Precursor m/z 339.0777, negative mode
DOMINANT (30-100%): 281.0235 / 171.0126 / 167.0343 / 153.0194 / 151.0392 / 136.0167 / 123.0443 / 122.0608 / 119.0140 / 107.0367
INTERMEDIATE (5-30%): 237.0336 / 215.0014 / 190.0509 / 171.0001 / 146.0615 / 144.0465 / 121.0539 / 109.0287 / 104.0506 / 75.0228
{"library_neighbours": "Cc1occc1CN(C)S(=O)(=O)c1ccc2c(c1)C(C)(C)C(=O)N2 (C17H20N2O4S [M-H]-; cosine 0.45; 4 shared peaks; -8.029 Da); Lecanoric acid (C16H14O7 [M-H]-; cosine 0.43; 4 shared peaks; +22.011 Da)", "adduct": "[M-H]-", "neutral_mass": "340.0841", "formula": "C13H16N4O5S", "fragments": "215.0014 C8H7O5S-; 171.0126 C7H7O3S-; 151.0392 C8H7O3-; 123.0443 C7H7O2-; 119.0140 C7H3O2-; 109.0287 C6H5O2-; 107.0367 C4H3N4-; 75.0228 C6H3-", "smiles": "CCn1nncc1CNS(=O)(=O)c1ccc(C(=O)O)c(OC)c1", "name": "4-{[(1-ethyl-1H-1,2,3-triazol-5-yl)methyl]sulfamoyl}-2-methoxybenzoic acid", "instrument": "Bruker timsTOF Pro 2", "collision_energy": "40 eV", "ccs": "267.3"}
